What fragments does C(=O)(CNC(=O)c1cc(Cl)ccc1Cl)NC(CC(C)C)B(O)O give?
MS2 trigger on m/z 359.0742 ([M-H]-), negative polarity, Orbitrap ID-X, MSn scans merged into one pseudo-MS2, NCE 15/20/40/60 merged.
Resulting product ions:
Ion m/z,Relative intensity,Annotation
42.999,16,BO2-
45.993,13,
60.009,9,
111.998,16,
170.064,24,
189.993,8,
225.970,8,
341.063,100,C14H16BCl2N2O3-
359.073,38,C14H18BCl2N2O4-
